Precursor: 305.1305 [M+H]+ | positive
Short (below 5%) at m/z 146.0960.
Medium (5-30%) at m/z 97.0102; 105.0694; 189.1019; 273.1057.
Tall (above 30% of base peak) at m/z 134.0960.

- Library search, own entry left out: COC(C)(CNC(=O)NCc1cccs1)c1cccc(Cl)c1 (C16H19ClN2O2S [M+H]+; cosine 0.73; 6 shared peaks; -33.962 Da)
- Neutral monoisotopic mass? 304.1245
- MolecularFormula: C16H20N2O2S
- Product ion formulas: 273.1057 C15H17N2OS+, 134.0960 C9H12N+, 105.0694 C8H9+
- Write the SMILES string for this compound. COC(CNC(=O)NCc1cccs1)c1ccccc1C
- Which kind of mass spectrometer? Orbitrap ID-X
- Which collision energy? 20% (normalized)
